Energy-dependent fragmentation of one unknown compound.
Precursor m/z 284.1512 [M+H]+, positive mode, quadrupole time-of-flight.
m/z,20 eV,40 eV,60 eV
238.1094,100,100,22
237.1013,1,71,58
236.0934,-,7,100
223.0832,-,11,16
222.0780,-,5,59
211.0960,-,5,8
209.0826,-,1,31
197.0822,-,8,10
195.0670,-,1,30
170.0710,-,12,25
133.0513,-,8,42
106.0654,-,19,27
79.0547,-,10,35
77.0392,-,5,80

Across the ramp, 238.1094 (C13H12N5+) is the base peak at the low end and 236.0934 (C13H10N5+) at the high end.
Q: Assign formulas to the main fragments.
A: 238.1094 C13H12N5+; 236.0934 C13H10N5+; 222.0780 C12H8N5+; 209.0826 C12H9N4+; 195.0670 C11H7N4+; 133.0513 C6H5N4+; 106.0654 C7H8N+; 79.0547 C6H7+
Q: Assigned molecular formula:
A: C15H17N5O
Q: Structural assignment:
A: CCOCc1cccc(Nc2ncnc3c2ncn3C)c1
